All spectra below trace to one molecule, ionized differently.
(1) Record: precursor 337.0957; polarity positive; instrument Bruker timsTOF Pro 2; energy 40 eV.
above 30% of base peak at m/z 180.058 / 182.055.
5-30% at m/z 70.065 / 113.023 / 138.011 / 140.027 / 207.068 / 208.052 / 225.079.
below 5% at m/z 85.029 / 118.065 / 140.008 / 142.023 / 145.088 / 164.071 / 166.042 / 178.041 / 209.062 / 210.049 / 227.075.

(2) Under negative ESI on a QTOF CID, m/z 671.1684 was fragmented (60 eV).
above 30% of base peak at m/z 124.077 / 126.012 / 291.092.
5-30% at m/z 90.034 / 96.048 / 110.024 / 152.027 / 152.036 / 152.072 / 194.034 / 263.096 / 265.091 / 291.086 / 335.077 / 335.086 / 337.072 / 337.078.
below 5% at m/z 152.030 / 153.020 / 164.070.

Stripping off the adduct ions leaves 336.0884 from 337.0957 as [M+H]+, 336.0878 from 671.1684 as [2M-H]-.
formula	C16H17ClN2O4
fragments	from the [2M-H]- precursor, 263.096 C14H16ClN2O-, 152.027 C8H7ClN-, 126.012 C6H5ClN-, 124.077 C7H10NO-, 110.024 C5H4NO2-
smiles	O=C(O)C1CC1C(=O)NC1CCCN(c2ccccc2Cl)C1=O
